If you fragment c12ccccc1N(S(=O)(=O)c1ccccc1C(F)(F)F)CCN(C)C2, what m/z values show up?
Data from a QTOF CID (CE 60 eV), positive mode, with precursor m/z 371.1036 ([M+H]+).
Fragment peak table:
118.0654: 1.00 = C8H8N+
117.0578: 0.33 = C8H7N+
130.0658: 0.30
91.0544: 0.19 = C7H7+
147.0924: 0.13
161.1076: 0.10 = C10H13N2+
133.0763: 0.08 = C8H9N2+
120.0811: 0.05 = C8H10N+
132.0810: 0.04 = C9H10N+
106.0654: 0.04 = C7H8N+
90.0465: 0.03 = C7H6+
146.0971: 0.03
146.0844: 0.02 = C9H10N2+
